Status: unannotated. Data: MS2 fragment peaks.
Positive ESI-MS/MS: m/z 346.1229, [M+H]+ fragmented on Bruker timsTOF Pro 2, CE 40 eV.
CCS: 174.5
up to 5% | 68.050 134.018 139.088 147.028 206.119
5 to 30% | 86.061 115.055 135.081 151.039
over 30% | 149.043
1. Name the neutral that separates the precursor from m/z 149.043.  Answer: C8H11N3O3
2. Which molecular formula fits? C17H19N3O3S
3. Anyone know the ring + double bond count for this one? 10
4. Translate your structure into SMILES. Cc1noc(C2CC(O)CN2C(=O)C2SCCc3ccccc32)n1
